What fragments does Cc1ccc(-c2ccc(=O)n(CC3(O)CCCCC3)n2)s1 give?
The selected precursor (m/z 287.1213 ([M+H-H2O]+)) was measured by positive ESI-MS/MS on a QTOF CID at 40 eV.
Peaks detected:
m/z        RA
---------------------
67.0549    0.065
80.0135    0.078
93.0705    0.064
95.0861    0.398
97.0108    0.029
112.0217   0.029
113.0302   0.022
114.0379   0.275
148.0220   0.035
149.0716   0.023
150.0374   0.035
160.0622   0.029
161.0716   0.036
165.0487   0.025
176.0171   0.022
193.0434   1.000
